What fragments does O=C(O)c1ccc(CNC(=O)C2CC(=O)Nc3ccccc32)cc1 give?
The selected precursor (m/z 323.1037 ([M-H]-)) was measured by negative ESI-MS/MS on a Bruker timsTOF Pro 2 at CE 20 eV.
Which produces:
'128.0509': 4 C9H6N-; '132.0445': 3 C8H6NO-; '144.0449': 3 C9H6NO-; '146.0613': 61 C9H8NO-; '172.0403': 6 C10H6NO2-
'176.0352': 45 C9H6NO3-; '323.1056': 100 C18H15N2O4-
CCS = 169.1
